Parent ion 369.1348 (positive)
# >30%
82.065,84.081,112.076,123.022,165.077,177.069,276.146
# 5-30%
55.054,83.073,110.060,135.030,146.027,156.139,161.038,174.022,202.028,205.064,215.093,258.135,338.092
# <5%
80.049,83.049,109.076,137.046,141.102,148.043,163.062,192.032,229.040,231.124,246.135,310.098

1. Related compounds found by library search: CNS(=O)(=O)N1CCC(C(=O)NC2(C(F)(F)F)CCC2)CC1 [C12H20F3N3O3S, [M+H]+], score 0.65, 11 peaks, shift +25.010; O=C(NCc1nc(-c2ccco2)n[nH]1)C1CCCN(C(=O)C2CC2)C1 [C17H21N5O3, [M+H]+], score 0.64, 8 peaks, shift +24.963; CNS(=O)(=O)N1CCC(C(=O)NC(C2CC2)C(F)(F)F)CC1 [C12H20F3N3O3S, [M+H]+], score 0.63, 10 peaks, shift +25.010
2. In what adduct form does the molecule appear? [M+H]+
3. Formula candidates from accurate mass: C13H24F4O5S (-1.5 ppm), C14H20N6O4S (+2.3 ppm), C12H22FN4O6P (+3.9 ppm); 53 CHNOPSFCl formulas within 5 ppm
4. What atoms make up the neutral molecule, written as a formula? C14H20N6O4S
5. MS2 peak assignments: 276.146 C13H18N5O2+, 177.069 C6H13N2O2S+, 82.065 C5H8N+
6. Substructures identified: sulfonamide, piperidine
7. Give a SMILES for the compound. C1CC(c2nc(-c3cnc(OCC)cn3)no2)CCN1S(=O)(=O)NC
8. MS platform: Orbitrap ID-X
9. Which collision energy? 30% (normalized)
